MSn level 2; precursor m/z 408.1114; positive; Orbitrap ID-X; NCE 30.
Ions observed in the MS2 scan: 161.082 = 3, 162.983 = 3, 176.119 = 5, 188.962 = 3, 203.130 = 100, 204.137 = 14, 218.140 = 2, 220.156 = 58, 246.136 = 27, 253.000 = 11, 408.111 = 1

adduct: [M+H]+
formula: C17H19Cl2N7O
precursor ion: C17H20Cl2N7O+
fragments: 246.136 C12H16N5O+, 220.156 C11H18N5+, 203.130 C11H15N4+, 176.119 C10H14N3+, 162.983 C5H5Cl2N2+, 161.082 C8H9N4+
rdbe: 11
smiles: c1c(NC(=O)NNc2cc(C(C)C)c3c(C)nn(C)c3n2)cc(Cl)nc1Cl
